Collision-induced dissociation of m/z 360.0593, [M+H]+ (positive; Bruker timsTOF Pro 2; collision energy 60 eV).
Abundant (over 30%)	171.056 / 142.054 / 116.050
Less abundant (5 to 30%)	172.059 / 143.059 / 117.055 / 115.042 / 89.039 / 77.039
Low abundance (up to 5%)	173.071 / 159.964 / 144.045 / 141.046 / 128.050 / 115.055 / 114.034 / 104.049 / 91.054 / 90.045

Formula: C15H13N5O2S2
Smiles: CCSc1nnc(NC(=O)c2nn(-c3ccccc3)ccc2=O)s1
